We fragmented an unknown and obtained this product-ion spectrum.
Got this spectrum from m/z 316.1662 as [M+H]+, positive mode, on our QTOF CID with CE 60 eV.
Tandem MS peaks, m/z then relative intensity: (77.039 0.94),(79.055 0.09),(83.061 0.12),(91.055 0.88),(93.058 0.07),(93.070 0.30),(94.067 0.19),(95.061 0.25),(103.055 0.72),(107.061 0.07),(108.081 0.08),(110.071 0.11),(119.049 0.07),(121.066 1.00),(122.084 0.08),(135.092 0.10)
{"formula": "C17H21N3O3", "smiles": "Cn1cc(C2OCCC2C(=O)NC2CCCc3occc32)cn1"}
